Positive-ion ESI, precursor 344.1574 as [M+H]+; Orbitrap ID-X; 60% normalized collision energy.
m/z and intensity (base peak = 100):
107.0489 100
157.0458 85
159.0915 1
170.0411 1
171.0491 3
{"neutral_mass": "343.1496", "formula": "C19H19F2N3O", "fragments": "157.0458 C8H7F2O+, 107.0489 C7H7O+", "groups": "tertiary amine, benzene ring, imidazole", "smiles": "Cc1nc2ccccc2n1C1CN(Cc2ccc(OC(F)F)cc2)C1"}
